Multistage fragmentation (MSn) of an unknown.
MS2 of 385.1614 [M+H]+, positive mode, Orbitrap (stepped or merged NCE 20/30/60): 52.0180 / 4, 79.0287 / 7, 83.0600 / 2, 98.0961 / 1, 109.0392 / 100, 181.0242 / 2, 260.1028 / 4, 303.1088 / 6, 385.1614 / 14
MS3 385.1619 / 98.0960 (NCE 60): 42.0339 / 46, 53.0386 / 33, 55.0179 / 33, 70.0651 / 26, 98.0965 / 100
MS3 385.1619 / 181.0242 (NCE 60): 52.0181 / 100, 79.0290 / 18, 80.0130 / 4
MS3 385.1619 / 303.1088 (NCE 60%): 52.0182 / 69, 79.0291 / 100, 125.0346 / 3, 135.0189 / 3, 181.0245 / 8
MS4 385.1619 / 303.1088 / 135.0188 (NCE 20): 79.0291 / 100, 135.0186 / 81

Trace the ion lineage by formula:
C18H21N6O4+, minus C12H9N5O4 gives C6H12N+
C18H21N6O4+, minus C4H6N2 gives C14H15N4O4+, minus C8H12N2O2 gives C6H3N2O2+
Top-ranked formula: C18H20N6O4. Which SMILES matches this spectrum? Cn1cc(C(=O)NCC2CCN(C(=O)c3ncoc3-c3ccon3)CC2)cn1.
